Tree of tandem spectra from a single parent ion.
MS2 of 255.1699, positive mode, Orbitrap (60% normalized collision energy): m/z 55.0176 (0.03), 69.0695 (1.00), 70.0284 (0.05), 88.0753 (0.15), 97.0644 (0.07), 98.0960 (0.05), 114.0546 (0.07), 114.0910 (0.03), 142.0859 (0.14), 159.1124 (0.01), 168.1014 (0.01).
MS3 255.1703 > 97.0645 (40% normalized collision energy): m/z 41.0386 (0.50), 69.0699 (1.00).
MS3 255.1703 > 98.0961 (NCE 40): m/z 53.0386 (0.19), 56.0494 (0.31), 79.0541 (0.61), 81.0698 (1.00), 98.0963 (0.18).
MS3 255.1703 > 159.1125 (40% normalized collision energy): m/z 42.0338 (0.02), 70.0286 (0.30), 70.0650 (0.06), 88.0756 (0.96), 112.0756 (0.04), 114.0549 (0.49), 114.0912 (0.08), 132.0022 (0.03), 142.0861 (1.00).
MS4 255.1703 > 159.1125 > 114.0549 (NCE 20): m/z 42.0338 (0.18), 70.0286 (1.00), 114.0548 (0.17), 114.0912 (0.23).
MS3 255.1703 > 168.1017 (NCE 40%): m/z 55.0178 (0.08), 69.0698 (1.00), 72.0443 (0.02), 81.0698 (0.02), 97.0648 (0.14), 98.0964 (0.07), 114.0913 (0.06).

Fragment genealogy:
C13H23N2O3+ -(C7H14N2O2)-> C6H9O+
C13H23N2O3+ -(C7H11NO3)-> C6H12N+
C13H23N2O3+ -(C6H8O)-> C7H15N2O2+ -(C2H7N)-> C5H8NO2+
C13H23N2O3+ -(C4H9NO)-> C9H14NO2+
Q: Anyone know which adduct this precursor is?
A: [M+H]+
Q: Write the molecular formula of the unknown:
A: C13H22N2O3
Q: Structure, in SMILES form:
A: O=C(NCCC(=O)N1CCOCC1)C1CCCC1
